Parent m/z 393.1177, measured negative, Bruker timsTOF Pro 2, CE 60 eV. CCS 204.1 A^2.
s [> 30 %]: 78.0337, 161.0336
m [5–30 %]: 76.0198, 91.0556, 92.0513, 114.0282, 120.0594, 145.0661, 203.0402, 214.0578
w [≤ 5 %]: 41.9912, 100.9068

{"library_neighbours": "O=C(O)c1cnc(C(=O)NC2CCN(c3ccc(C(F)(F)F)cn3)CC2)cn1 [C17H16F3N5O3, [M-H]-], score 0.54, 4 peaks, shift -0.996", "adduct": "[M-H]-", "neutral_mass": "394.1253", "candidate_formulas": "C18H17F3N4O3 (-0.8 ppm), C13H18ClF3N8O (+1.4 ppm), C12H18F3N8O2P (+1.9 ppm), C11H23ClF3N6O2P (-2.8 ppm), C23H23ClN2S (-5.3 ppm); 171 CHNOPSFCl formulas within 10 ppm", "formula": "C18H17F3N4O3", "groups": "carboxylic acid; amide; pyridine; piperidine; trifluoromethyl", "smiles": "O=C(NC1CCN(c2ccc(C(F)(F)F)cn2)CC1)c1ccc(C(=O)O)nc1"}
